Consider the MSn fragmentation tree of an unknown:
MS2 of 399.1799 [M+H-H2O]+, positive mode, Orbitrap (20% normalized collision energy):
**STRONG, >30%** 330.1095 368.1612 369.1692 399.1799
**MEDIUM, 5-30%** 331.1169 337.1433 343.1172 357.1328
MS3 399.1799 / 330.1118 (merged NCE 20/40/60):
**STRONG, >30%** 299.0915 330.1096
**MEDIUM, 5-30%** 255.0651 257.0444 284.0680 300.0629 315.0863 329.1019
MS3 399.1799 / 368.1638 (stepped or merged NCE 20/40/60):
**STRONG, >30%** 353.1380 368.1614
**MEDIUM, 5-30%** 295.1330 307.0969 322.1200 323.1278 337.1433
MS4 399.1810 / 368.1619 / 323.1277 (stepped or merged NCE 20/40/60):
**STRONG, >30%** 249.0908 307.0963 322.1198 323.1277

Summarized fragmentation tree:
C23H27O6+, minus C5H9 gives C18H18O6+
C23H27O6+, minus CH3O gives C22H24O5+, minus C2H5O gives C20H19O4+
Anyone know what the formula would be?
C23H28O7
Biosynthetic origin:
Shikimates and Phenylpropanoids > Lignans > Dibenzocyclooctadienes lignans
Library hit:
Gomisin O
Tentative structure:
COc1cc2c(c(OC)c1OC)-c1c(cc3c(c1OC)OCO3)CC(C)C(C)C2O
Occurs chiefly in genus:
Schisandra
